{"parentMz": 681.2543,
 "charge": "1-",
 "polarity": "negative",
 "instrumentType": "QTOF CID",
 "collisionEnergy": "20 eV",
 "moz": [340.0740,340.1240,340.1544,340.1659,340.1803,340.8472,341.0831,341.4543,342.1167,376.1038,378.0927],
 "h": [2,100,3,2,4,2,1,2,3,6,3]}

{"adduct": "[2M-H]-", "formula": "C17H19N5OS", "precursor_ion": "C34H37N10O2S2-", "fragments": "340.1240 C17H18N5OS-"}
